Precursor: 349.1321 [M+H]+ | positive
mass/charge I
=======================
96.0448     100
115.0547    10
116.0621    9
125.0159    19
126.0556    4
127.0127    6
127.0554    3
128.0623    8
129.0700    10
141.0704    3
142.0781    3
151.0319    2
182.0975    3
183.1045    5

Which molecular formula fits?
C18H21ClN2O3
How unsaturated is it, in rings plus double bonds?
9
Write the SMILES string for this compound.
Cc1cc(COCC(=O)N2CCCCC2c2cccc(Cl)c2)no1
Instrument:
Bruker timsTOF Pro 2
Which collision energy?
60 eV
Collision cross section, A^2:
183.1
